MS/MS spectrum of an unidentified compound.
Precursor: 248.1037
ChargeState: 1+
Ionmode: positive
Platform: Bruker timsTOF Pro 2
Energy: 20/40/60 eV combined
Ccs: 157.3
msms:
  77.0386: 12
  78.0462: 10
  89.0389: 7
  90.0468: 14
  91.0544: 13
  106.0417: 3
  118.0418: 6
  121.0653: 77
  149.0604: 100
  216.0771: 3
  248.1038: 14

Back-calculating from [M+H]+, 248.1037 - 1.0073 yields a neutral mass of 247.0964 Da.
Within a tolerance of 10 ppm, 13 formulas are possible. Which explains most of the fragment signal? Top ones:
C7H16F3N3OS -0.8 ppm, 85%
C9H14FN3O4 -1.7 ppm, 97%
C12H13N3O3 +3.0 ppm, 100%
C7H14ClN7O +6.4 ppm, 97%
C7H13F4N3O2 +8.2 ppm, 85%
Tie-break: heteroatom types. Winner C12H13N3O3 (+3.0 ppm, RDBE 8); runner-up C9H14FN3O4 needs more element kinds.
MS2 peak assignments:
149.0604 C9H9O2+, loss of C3H5N3O
121.0653 C8H9O+, loss of C4H5N3O2
91.0544 C7H7+, loss of C5H7N3O3; benzyl/tropylium
90.0468 C7H6+, loss of C5H8N3O3
77.0386 C6H5+, loss of C6H9N3O3; phenyl
Here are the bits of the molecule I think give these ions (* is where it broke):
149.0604 *Cc1ccc(C(=O)OC)cc1
121.0653 *Cc1ccc(C(*)=O)cc1
91.0544 *Cc1ccc(*)cc1
90.0468 *Cc1ccc(*)cc1
What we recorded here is methyl 4-{[(5-methyl-1,3,4-oxadiazol-2-yl)amino]methyl}benzoate, with formula C12H13N3O3 and SMILES COC(=O)c1ccc(CNc2nnc(C)o2)cc1.
